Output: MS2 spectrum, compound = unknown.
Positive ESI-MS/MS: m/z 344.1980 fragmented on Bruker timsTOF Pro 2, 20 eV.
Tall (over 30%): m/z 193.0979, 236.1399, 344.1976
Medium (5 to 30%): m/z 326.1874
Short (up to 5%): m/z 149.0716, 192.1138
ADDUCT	[M+H]+
NEUTRAL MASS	343.1896
PRECURSOR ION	C19H26N3O3+
FORMULA	C19H25N3O3
RDBE	9
GROUPS	amide; benzene ring; pyrazole
SMILES	C(COc1ccccc1C)NC(=O)c1nn(C)c2c1CC(C)OC2C
